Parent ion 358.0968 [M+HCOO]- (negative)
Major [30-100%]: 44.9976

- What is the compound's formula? C14H19NO5S
- rdbe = 6
- Putative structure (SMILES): Cc1cc(OC2CCN(S(=O)(=O)C3CC3)CC2)cc(=O)o1
- MS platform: Orbitrap ID-X
- Which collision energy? 15% (normalized)
